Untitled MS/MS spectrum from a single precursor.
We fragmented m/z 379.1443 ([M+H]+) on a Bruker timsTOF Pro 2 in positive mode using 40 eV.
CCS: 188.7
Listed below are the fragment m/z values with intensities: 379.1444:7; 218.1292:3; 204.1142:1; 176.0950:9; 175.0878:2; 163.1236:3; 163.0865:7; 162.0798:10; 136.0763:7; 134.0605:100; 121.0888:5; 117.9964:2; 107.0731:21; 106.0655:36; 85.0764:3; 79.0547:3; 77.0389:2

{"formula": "C17H22N4O4S", "smiles": "Cc1noc(C)c1S(=O)(=O)N1CCN(C(=O)c2ccc(C)nc2C)CC1"}
